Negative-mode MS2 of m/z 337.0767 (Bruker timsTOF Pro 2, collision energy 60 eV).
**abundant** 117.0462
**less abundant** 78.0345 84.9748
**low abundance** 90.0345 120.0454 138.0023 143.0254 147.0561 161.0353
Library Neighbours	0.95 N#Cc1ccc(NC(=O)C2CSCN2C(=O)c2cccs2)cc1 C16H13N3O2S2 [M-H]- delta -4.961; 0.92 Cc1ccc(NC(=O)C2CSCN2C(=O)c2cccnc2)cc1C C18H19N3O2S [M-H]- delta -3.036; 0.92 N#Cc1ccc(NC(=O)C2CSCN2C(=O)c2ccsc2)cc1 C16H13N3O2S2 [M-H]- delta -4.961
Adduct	[M-H]-
Candidate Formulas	C9H16ClFN8OS (-0.2 ppm), C17H14N4O2S (+0.7 ppm), C14H15FN4O3S (-2.7 ppm), C16H18O6S (+4.6 ppm), C14H16Cl2N6 (+7.8 ppm); 102 CHNOPSFCl formulas within 10 ppm
Formula	C17H14N4O2S
Fragments	117.0462 C7H5N2-, 84.9748 C3HOS-, 78.0345 C5H4N-
Smiles	N#Cc1ccc(NC(=O)C2CSCN2C(=O)c2ccncc2)cc1
